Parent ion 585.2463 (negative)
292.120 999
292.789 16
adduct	[2M-H]-
formula	C15H19NO5
precursor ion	C30H37N2O10-
fragments	292.120 C15H18NO5-
instrument	Bruker timsTOF Pro 2
collision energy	20 eV
ccs	234.2
